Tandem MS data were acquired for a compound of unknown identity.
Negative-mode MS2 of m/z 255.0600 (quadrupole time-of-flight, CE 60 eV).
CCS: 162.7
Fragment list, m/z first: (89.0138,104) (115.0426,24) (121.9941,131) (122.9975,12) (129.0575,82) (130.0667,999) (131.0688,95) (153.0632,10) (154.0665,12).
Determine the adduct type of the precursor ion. [M-H]-
Chemical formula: C14H12N2OS
What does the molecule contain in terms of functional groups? benzene ring, thiophene, pyrimidine
Elucidated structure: c1ccc(Cc2nc3ccsc3c(=O)[nH]2)cc1C
Record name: 2-[(3-methylphenyl)methyl]-3H,4H-thieno[3,2-d]pyrimidin-4-one
